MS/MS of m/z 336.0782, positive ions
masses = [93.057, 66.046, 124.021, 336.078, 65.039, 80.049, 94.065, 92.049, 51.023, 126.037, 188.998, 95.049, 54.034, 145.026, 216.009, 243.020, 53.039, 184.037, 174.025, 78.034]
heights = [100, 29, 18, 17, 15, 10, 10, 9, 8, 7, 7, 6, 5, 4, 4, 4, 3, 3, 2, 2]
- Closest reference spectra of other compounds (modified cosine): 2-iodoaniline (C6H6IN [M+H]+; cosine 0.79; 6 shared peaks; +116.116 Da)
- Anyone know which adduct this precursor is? [M+H]+
- Enter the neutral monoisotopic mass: 335.0704
- Give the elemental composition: C16H12F3N3S
- MS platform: Orbitrap ID-X, MSn scans merged into one pseudo-MS2
- Which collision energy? merged NCE 20/30/40/60
